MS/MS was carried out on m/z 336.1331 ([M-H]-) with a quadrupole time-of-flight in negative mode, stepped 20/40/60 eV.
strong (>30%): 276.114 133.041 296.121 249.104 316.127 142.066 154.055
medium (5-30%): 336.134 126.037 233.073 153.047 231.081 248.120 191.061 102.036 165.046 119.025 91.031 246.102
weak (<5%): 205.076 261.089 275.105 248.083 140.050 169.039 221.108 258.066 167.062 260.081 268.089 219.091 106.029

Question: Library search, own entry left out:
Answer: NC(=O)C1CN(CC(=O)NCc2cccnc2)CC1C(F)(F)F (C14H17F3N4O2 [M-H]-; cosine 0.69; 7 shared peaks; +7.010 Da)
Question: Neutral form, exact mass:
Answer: 337.1402
Question: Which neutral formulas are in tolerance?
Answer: C12H24N3O6P (+0.3 ppm), C17H18F3N3O (+0.5 ppm), C13H25FN3O2PS (+4.3 ppm), C19H19N3O3 (-6.7 ppm), C9H20ClN9O3 (+7.8 ppm); 50 CHNOPSFCl formulas within 10 ppm
Question: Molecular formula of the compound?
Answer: C17H18F3N3O
Question: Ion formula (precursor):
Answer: C17H17F3N3O-
Question: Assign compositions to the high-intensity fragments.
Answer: 316.127 C17H16F2N3O-; 296.121 C17H15FN3O-; 276.114 C17H14N3O-; 249.104 C16H13N2O-; 233.073 C15H9N2O-; 154.055 C7H7FN2O-; 153.047 C7H6FN2O-; 142.066 C10H8N-
Question: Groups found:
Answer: amide, tertiary amine, nitrile, benzene ring, pyrrolidine, trifluoromethyl
Question: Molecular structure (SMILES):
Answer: CN1CC(C(=O)NC2(c3cccc(C#N)c3)CC2)C(C(F)(F)F)C1
